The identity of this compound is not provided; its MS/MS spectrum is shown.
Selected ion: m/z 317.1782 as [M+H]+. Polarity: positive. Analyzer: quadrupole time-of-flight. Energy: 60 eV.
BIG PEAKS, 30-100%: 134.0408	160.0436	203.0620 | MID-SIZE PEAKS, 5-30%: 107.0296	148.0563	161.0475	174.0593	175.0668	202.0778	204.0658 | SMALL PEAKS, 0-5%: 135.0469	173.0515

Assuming [M+H]+, what neutral mass results? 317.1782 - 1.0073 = 316.1709 Da.
Only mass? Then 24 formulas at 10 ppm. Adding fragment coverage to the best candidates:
C17H21FN4O +3.1 ppm, 92%
C9H25FN6O3S +5.2 ppm, 44%
C10H18F2N10 +8.0 ppm, 52%
Best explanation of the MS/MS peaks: C17H21FN4O (+3.1 ppm, RDBE 9).
Major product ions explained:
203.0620 C11H8FN2O+, loss of C6H14N2
202.0778 C11H9FN3+, loss of C6H13NO
175.0668 C10H8FN2+, loss of C7H14N2O
174.0593 C10H7FN2+, loss of C7H15N2O
160.0436 C9H5FN2+, loss of C8H17N2O
Cleavage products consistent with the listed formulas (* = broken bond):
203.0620 *C(=O)c1cc(C)n(-c2ccc(F)cc2)n1
175.0668 *c1cc(C)n(-c2ccc(F)cc2)n1
174.0593 *c1cc(C)n(-c2ccc(F)cc2)n1
160.0436 *c1cc(*)n(-c2ccc(F)cc2)n1
Annotated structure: N-(2,2-dimethylpyrrolidin-3-yl)-1-(4-fluorophenyl)-5-methyl-1H-pyrazole-3-carboxamide (C17H21FN4O), Cc1cc(C(=O)NC2CCNC2(C)C)nn1-c1ccc(F)cc1
Without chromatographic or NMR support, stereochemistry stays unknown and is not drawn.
